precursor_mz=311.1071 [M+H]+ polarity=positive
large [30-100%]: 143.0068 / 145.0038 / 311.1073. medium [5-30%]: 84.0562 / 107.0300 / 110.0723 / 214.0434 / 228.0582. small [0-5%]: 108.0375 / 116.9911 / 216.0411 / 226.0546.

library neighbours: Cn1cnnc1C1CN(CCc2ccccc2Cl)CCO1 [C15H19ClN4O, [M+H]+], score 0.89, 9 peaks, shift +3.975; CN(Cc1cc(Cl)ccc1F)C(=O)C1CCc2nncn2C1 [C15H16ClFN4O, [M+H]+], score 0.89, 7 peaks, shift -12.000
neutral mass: 310.0997
formula: C14H16ClFN4O
groups: tertiary amine; benzene ring; morpholine; aryl fluoride; aryl chloride
smiles: Cn1cnnc1C1CN(Cc2cccc(Cl)c2F)CCO1
name: 4-[(3-chloro-2-fluorophenyl)methyl]-2-(4-methyl-4H-1,2,4-triazol-3-yl)morpholine
instrument: Bruker timsTOF Pro 2
collision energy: stepped 20/40/60 eV
ccs: 165.4
